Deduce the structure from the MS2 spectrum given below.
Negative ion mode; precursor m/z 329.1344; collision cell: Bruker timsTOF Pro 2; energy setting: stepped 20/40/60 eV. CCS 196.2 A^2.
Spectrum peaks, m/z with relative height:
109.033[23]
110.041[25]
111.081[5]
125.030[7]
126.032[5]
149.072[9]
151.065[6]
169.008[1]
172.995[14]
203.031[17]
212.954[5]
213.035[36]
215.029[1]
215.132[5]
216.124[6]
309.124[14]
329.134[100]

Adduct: [M-H]-
Precursor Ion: C15H22FN2O3S-
Neutral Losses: FH (hydrogen fluoride) to 309.124
Formula: C15H23FN2O3S
Smiles: CNS(=O)(=O)c1ccc(NCC2(C)CCCCC2O)c(F)c1
Name: 3-fluoro-4-{[(2-hydroxy-1-methylcyclohexyl)methyl]amino}-N-methylbenzene-1-sulfonamide
